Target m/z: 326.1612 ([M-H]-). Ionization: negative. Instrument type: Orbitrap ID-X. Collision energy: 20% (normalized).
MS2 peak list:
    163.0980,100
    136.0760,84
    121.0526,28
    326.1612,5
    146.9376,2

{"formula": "C17H21N5O2", "smiles": "COc1ccc(C)cc1NC(=O)Nc1cnc(N2CCCC2)nc1"}
